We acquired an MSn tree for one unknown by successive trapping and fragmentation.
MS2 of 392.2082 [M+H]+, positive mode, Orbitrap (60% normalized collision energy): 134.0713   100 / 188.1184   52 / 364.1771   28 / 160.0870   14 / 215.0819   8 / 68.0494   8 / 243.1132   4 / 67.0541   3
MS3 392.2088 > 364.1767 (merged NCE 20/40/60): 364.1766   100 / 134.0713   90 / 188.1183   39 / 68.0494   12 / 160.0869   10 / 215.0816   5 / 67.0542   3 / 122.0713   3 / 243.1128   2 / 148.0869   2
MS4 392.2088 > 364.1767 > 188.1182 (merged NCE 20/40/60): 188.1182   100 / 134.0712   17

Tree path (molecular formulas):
C22H26N5O2+ -(C2H4)-> C20H22N5O2+ -(C9H8N2O2)-> C11H14N3+
Deduce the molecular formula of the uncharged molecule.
C22H25N5O2
Proposed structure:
O=C1CN(C2CCN(c3cc(C4CCC4)ncn3)CC2)C(=O)N1c1ccccc1
